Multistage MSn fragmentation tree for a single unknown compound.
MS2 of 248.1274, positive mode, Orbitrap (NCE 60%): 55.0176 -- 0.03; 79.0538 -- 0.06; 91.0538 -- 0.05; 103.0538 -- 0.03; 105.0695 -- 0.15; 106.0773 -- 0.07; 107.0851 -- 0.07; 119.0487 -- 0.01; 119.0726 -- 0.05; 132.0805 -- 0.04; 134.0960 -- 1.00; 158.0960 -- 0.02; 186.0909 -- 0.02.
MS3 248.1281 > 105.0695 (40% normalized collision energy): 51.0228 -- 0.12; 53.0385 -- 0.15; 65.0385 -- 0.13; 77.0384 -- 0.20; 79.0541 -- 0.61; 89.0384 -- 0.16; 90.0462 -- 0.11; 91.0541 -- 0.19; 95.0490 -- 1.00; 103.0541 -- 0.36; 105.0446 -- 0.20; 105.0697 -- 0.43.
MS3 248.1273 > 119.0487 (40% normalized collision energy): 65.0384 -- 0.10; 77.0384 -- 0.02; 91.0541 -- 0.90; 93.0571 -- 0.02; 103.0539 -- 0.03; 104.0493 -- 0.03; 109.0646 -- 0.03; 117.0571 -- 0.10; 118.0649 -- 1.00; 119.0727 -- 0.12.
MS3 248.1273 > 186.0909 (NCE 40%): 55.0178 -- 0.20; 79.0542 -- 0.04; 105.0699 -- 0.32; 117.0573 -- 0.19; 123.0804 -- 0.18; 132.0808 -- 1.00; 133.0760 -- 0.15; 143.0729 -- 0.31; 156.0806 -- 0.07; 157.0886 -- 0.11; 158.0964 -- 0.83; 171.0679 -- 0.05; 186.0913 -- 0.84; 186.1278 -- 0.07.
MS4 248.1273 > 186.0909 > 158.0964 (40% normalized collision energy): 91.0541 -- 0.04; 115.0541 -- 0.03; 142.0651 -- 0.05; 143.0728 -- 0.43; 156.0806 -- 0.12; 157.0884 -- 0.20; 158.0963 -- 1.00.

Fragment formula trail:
C14H18NO3+ -(C6H9NO3)-> C8H9+
C14H18NO3+ -(C2H6O2)-> C12H12NO+ -(CO)-> C11H12N+
ADDUCT: [M+H]+
FORMULA: C14H17NO3
SMILES: Cc1ccc(N2CC(C(=O)O)CCC2=O)cc1C
